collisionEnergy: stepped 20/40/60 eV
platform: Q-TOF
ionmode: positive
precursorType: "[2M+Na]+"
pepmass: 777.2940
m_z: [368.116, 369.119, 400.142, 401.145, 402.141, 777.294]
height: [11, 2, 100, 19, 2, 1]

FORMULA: C17H23N5O3S
